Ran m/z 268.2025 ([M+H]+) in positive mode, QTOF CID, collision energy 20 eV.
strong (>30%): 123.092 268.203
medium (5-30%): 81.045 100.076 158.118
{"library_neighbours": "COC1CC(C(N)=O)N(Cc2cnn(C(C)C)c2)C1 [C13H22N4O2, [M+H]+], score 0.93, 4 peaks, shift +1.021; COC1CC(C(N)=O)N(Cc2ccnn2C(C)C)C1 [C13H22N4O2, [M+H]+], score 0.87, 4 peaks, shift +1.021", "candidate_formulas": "C7H25N9S (-0.5 ppm), C14H25N3O2 (+2.0 ppm), C11H26FN3O3 (-2.2 ppm), C9H26ClN7 (+5.2 ppm), C7H22FN9O (+7.8 ppm)", "formula": "C14H25N3O2", "fragments": "158.118 C8H16NO2+; 123.092 C7H11N2+; 100.076 C5H10NO+; 81.045 C4H5N2+", "diagnostic_ions": "100.076 = methylene-morpholinium", "smiles": "COCCC1COCCN1Cc1nccn1C(C)C"}
